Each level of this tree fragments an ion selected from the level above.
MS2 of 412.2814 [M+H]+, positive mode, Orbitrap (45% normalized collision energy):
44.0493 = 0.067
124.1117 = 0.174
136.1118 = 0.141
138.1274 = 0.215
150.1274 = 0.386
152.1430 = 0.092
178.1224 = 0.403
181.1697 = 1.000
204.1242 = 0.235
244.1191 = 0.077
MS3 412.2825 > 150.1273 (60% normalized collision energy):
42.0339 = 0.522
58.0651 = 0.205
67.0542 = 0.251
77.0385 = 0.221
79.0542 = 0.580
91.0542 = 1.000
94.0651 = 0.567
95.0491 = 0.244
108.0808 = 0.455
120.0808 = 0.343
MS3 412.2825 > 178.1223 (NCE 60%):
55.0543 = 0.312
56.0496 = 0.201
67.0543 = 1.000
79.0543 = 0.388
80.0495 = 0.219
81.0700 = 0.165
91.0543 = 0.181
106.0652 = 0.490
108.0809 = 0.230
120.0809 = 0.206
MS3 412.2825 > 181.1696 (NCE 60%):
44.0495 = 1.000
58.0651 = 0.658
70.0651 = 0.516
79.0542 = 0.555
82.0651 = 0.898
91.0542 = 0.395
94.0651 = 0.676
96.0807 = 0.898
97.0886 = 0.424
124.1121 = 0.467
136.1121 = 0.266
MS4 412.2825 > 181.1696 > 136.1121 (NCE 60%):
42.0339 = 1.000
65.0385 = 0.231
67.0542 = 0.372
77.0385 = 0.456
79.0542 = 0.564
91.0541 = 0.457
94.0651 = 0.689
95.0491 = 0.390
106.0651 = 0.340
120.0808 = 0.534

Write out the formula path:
C22H34N7O+ -(C12H18N6O)-> C10H16N+
C22H34N7O+ -(C11H18N6)-> C11H16NO+
C22H34N7O+ -(C11H13N5O)-> C11H21N2+ -(C2H7N)-> C9H14N+
Question: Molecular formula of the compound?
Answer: C22H33N7O
Question: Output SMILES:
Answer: Cc1cc(C)nc(-n2nc(C)cc2NC(=O)CN2CCCC3(CCN(C)CC3)C2)n1
